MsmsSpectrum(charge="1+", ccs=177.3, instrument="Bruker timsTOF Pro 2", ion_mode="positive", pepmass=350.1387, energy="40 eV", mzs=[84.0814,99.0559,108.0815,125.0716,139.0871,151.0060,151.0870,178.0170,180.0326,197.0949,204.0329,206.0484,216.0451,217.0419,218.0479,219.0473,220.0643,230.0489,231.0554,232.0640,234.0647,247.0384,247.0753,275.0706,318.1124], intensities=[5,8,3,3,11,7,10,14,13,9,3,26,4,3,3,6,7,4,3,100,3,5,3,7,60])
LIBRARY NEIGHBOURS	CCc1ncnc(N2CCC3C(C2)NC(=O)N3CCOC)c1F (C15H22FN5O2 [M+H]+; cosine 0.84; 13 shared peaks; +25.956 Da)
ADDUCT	[M+H]+
FORMULA	C16H20ClN5O2
FRAGMENTS	318.1124 C15H17ClN5O+; 232.0640 C12H11ClN3+; 206.0484 C10H9ClN3+
SMILES	COCCN1C(=O)NC2CN(c3ncc(Cl)c(C)c3C#N)CCC21
